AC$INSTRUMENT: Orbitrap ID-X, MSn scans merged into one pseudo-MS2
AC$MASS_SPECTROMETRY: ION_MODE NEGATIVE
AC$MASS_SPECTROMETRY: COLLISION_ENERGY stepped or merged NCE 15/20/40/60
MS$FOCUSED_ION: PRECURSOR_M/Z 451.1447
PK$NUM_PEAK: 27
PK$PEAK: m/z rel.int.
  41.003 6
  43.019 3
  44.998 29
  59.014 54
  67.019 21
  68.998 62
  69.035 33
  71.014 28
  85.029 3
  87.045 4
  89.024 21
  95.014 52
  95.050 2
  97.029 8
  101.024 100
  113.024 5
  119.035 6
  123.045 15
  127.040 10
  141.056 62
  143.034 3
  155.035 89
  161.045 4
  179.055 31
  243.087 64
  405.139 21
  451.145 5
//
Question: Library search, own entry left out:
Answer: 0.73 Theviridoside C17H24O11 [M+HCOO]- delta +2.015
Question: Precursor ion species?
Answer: [M+HCOO]-
Question: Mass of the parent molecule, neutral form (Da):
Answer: 406.1475
Question: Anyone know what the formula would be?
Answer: C17H26O11
Question: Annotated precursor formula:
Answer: C18H27O13-
Question: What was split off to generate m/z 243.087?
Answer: C7H12O7
Question: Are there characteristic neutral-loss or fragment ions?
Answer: 59.014 = acetate or sugar cross-ring ion
Question: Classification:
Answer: Organic oxygen compounds > Organooxygen compounds > Carbohydrates and carbohydrate conjugates
Question: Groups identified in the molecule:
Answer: ester, alcohol, methoxy, glycoside
Question: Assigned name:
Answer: Morroniside
Question: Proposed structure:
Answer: COC(=O)C1=COC(OC2OC(CO)C(O)C(O)C2O)C2C(C)OC(O)CC12
Question: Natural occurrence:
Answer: Lonicera tatarica, Lonicera japonica, Cornus officinalis and others
